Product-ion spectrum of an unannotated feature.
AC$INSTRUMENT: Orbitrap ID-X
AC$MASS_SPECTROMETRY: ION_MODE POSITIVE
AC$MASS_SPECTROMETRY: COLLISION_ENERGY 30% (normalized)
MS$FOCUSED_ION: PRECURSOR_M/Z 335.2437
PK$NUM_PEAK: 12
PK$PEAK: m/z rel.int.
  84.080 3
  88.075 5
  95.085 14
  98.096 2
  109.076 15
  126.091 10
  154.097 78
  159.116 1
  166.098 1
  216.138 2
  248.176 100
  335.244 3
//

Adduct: [M+H]+
Precursor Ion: C18H31N4O2+
Neutral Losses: C4H9NO (morpholine) to 248.176
Formula: C18H30N4O2
Groups: amide; tertiary amine; morpholine; pyrazole
Smiles: Cc1cc(C)n(CC(=O)NCC2(N3CCOCC3)CCCCC2)n1
